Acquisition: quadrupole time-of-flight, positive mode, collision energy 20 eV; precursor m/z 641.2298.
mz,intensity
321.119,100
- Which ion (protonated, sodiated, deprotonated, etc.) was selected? [2M+H]+
- Chemical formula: C15H17FN4OS
- Hydrogen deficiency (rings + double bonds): 9
